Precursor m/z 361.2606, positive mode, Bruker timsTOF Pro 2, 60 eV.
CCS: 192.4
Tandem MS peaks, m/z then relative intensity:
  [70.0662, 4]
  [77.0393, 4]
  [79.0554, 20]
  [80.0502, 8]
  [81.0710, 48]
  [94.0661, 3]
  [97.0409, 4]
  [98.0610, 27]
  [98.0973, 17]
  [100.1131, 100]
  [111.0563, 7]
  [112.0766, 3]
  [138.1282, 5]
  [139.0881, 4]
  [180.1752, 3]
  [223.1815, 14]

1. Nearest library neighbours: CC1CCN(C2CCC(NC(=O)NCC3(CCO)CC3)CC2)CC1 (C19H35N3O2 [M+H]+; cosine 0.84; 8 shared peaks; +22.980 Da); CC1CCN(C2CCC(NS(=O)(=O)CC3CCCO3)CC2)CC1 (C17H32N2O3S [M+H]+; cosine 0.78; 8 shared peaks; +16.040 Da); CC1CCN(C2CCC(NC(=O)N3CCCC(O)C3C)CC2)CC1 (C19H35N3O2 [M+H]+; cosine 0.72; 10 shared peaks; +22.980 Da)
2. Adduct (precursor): [M+H]+
3. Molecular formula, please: C20H32N4O2
4. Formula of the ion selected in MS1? C20H33N4O2+
5. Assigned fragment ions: 100.1131 C6H14N+, 98.0610 C5H8NO+, 81.0710 C6H9+
6. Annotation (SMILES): Cc1noc(C2CC2)c1NC(=O)NC1CCC(N2CCC(C)CC2)CC1
7. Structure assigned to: 3-(5-cyclopropyl-3-methyl-1,2-oxazol-4-yl)-1-[4-(4-methylpiperidin-1-yl)cyclohexyl]urea
